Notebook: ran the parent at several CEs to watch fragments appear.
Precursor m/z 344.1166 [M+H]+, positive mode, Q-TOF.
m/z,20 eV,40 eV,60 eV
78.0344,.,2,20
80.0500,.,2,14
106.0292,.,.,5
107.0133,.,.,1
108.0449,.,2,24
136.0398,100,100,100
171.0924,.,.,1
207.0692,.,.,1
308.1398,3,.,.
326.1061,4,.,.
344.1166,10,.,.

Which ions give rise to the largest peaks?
136.0398 C7H6NO2+; 108.0449 C6H6NO+; 80.0500 C5H6N+; 78.0344 C5H4N+
Assigned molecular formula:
C18H18ClN3O2
Deduced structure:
Cn1cccc(C(=O)N2CCN(C3CC3)c3ccc(Cl)cc32)c1=O
